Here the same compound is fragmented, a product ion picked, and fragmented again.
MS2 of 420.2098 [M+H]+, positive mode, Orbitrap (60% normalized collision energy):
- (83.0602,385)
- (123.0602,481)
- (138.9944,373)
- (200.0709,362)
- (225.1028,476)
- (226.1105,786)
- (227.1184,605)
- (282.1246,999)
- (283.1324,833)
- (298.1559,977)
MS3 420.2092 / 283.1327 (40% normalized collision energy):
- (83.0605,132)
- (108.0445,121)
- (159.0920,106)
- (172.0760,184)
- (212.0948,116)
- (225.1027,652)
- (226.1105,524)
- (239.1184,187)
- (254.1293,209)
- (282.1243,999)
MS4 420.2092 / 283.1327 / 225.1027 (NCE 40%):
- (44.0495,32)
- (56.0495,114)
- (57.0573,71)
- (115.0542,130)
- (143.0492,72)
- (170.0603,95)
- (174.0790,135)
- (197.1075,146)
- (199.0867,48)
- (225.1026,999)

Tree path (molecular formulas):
C25H27FN3O2+, minus C9H10F gives C16H17N3O2+, minus C2H4NO gives C14H13N2O+
{"formula": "C25H26FN3O2", "class": "Imidazoles", "smiles": "COc1cc(C=C2CCCN(C(C)c3ccc(F)cc3)C2=O)ccc1-n1cnc(C)c1"}
